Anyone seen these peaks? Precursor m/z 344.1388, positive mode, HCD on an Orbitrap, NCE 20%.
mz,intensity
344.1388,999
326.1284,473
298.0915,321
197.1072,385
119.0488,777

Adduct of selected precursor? [M+H]+. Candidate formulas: C13H27ClNO5P (0.0 ppm), C21H17N3O2 (-1.6 ppm), C12H19FN7O2P (-1.9 ppm); 30 CHNOPSFCl formulas within 5 ppm. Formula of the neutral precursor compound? C21H17N3O2. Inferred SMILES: N#Cc1ccc2[nH]cc(CCCCN3C(=O)c4ccccc4C3=O)c2c1.
